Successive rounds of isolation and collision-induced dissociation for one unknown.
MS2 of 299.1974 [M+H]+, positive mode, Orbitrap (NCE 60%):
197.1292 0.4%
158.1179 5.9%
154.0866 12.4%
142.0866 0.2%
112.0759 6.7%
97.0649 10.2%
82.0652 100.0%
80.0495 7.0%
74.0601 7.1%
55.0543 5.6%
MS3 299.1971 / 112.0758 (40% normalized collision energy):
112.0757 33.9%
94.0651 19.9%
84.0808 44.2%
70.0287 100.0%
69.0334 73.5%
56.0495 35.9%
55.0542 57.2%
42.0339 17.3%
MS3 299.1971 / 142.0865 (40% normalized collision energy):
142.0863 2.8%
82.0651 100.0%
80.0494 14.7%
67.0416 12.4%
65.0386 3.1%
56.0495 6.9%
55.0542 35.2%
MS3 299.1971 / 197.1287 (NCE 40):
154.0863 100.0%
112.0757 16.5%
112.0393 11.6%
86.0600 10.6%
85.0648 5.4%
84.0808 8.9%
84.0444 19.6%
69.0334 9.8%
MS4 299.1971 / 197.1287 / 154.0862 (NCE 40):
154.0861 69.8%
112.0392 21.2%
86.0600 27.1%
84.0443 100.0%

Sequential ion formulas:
C15H27N2O4+, minus C9H17NO3 gives C6H10NO+
C15H27N2O4+, minus C8H15NO2 gives C7H12NO2+
C15H27N2O4+, minus C5H10O2 gives C10H17N2O2+, minus C2H5N gives C8H12NO2+
Formula	C15H26N2O4
Smiles	CON1CCC(C(=O)N2CCOC(C3CCCO3)C2)CC1
